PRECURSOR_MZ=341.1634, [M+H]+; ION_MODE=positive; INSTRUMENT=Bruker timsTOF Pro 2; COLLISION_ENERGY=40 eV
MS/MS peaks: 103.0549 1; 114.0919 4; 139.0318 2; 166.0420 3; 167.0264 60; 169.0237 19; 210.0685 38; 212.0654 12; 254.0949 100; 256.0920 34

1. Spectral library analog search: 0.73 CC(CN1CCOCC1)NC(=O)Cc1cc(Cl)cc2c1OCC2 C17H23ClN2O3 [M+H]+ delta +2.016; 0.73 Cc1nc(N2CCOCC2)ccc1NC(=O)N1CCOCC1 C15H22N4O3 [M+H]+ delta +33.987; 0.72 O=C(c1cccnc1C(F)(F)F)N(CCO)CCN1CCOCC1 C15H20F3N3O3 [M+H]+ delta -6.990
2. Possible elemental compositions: C17H25ClN2O3 (+2.2 ppm), C15H27ClF2N2S (+2.9 ppm), C15H22ClFN6 (-5.1 ppm), C12H22F6N2O2 (-7.1 ppm); 49 CHNOPSFCl formulas within 10 ppm
3. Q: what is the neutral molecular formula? C17H25ClN2O3
4. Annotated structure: Cc1cc(Cl)c(C(=O)N(CCO)CCN2CCOCC2)cc1C
5. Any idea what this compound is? 2-chloro-N-(2-hydroxyethyl)-4,5-dimethyl-N-[2-(morpholin-4-yl)ethyl]benzamide
